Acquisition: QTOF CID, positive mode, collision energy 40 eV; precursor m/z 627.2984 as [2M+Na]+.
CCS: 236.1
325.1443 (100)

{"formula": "C16H19FN4O"}
